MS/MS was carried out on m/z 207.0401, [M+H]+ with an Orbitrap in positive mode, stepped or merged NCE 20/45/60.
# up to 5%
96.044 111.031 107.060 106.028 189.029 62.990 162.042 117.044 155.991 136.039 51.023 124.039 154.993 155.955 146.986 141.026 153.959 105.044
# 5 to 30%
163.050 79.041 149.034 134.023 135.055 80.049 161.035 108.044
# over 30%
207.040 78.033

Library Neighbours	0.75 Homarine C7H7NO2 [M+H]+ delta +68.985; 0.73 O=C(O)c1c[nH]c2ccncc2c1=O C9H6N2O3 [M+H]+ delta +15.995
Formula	C9H6N2O4
Rdbe	8
Smiles	O=C(O)CN1C(=O)c2ccncc2C1=O
